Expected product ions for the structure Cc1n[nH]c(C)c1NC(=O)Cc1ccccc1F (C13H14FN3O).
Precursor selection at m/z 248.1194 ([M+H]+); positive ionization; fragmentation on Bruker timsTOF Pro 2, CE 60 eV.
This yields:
strong (>30%): 83.0300 109.0457
medium (5-30%): 95.0611
weak (<5%): 89.0396
Collision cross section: 159.5
